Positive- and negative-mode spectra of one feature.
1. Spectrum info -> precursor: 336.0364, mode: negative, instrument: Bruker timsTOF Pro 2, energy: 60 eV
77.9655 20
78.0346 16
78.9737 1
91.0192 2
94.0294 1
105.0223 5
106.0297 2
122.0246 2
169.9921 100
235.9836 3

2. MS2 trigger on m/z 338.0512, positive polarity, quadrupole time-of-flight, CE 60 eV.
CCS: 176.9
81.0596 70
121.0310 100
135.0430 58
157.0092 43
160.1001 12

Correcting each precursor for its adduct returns 337.0437 from 336.0364 as [M-H]-, 337.0439 from 338.0512 as [M+H]+.
- Deduce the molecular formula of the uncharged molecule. C12H13F2NO6S
- Can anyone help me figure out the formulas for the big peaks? from the [M-H]- precursor, 169.9921 C6H4NO3S-, 78.0346 C5H4N-, 77.9655 NO2S-
- What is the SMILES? CC(C)(CC(=O)O)NS(=O)(=O)c1ccc2c(c1)OC(F)(F)O2
